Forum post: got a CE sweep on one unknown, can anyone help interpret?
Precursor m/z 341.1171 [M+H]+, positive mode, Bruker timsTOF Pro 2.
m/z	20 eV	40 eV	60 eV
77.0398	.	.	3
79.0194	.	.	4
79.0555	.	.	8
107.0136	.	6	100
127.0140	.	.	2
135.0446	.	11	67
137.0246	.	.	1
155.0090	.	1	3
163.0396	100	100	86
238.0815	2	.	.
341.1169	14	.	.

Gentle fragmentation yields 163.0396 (C9H7O3+) as the main ion, while stronger fragmentation makes 107.0136 (C6H3O2+) the main ion.
{"fragments": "163.0396 C9H7O3+; 135.0446 C8H7O2+; 107.0136 C6H3O2+", "formula": "C15H20N2O5S", "smiles": "CS(=O)(=O)NC1CCN(C(=O)c2ccc3c(c2)OCCO3)CC1"}
